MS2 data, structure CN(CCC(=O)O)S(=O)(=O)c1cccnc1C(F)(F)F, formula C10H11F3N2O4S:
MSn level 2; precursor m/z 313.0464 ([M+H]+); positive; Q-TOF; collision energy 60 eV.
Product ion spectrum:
"m/z","Rel. Int.","annotation"
"76.0189","26",""
"78.0345","22",""
"83.0298","27",""
"90.0345","10",""
"91.0426","9",""
"93.0214","9",""
"96.0250","100",""
"100.0123","29",""
"101.0203","35",""
"110.0407","49",""
"118.0530","12",""
"126.0159","8",""
"127.0233","96",""
"128.0307","49","C6H4F2N+"
"146.0218","87","C6H3F3N+"
"201.0131","11","C7H6FN2O2S+"
Collision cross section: 153.0
